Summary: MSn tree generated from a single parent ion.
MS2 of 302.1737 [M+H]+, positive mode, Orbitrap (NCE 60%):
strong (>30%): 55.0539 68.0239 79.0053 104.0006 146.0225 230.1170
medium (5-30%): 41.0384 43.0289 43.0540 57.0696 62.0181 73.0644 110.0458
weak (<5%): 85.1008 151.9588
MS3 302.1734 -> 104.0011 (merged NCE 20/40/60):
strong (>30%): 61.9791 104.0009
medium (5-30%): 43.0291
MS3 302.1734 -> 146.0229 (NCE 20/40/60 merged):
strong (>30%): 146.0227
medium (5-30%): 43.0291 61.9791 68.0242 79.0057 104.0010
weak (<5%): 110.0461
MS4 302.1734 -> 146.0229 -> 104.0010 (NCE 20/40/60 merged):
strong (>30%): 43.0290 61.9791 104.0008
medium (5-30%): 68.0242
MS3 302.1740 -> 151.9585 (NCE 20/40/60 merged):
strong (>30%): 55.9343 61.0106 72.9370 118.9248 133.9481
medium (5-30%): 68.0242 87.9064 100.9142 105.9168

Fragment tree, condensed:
C13H25ClN5O+ -(C10H20O)-> C3H5ClN5+ -(CH2N2)-> C2H3ClN3+
formula: C13H24ClN5O
name: 2-{[4-chloro-6-(hexylamino)-1,3,5-triazin-2-yl]amino}-2-methyl-1-propanol
smiles: CCCCCCNc1nc(Cl)nc(NC(C)(C)CO)n1
